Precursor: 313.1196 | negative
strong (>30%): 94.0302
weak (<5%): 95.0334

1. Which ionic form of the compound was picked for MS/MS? [M-H]-
2. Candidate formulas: C17H18N2O4 (+0.7 ppm), C15H20F2N2OS (+1.4 ppm), C11H20F2N2O6 (-6.6 ppm), C16H21F2O2P (+6.9 ppm); 50 CHNOPSFCl formulas within 10 ppm
3. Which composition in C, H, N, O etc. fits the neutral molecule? C17H18N2O4
4. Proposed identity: 2,2-dimethyl-3-{[3-(pyridin-4-yloxy)phenyl]carbamoyl}propanoic acid
5. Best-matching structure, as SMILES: CC(C)(CC(=O)Nc1cccc(Oc2ccncc2)c1)C(=O)O
6. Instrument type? Bruker timsTOF Pro 2
7. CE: 60 eV
8. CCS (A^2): 181.2
